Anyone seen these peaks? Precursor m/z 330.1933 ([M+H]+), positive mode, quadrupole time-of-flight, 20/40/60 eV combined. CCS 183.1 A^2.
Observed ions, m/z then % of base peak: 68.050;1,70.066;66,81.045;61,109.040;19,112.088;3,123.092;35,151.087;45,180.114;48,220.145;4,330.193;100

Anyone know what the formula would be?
C17H23N5O2
SMILES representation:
C1CC1c1nc(C2CCCN2C(=O)Cc2ccn(C(C)C)n2)no1
